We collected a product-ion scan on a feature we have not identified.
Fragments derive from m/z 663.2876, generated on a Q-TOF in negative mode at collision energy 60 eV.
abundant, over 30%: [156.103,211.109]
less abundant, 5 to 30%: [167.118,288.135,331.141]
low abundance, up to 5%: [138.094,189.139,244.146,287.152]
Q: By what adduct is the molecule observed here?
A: [2M-H]-
Q: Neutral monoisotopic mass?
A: 332.1485
Q: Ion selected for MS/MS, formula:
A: C32H39N8O8-
Q: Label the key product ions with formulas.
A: 331.141 C16H19N4O4-, 156.103 C8H14NO2-
Q: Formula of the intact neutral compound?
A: C16H20N4O4
Q: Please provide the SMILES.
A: O=C(O)CCC1CCCCN1C(=O)Cn1nc2ccccn2c1=O
Q: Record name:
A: 3-[1-(2-{3-oxo-2H,3H-[1,2,4]triazolo[4,3-a]pyridin-2-yl}acetyl)piperidin-2-yl]propanoic acid
